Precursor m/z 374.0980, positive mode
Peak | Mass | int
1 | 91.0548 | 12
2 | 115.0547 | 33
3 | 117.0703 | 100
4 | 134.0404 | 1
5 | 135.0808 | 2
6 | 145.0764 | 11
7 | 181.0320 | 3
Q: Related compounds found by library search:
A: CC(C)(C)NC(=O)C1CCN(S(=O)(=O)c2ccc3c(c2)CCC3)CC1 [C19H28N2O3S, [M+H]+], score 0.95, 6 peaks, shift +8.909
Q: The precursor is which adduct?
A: [M+H]+
Q: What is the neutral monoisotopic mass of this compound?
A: 373.0896
Q: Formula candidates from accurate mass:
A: C14H19ClF3NO5 (+0.9 ppm), C18H16FN3O3S (+2.9 ppm), C15H21Cl2N5S (+3.4 ppm), C13H22F2NO5PS (-4.6 ppm), C14H22ClF2NO4S (-5.1 ppm); 125 CHNOPSFCl formulas within 10 ppm
Q: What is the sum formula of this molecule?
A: C18H16FN3O3S
Q: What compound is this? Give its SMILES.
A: Cc1ccc(F)cc1-c1nnc(NS(=O)(=O)c2ccc3c(c2)CCC3)o1
Q: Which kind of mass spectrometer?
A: Bruker timsTOF Pro 2
Q: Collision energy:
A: 40 eV
Q: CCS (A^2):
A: 191.2
